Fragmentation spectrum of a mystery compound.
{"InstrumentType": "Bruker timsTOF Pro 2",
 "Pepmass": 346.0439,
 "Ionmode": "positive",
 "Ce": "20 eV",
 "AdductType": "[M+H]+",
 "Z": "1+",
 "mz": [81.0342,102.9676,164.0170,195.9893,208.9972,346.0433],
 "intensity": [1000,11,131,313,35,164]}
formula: C14H11N5O2S2
groups: thioether; furan; thiazole
smiles: c1coc(Cn2nnnc2SCc2csc(-c3ccoc3)n2)c1
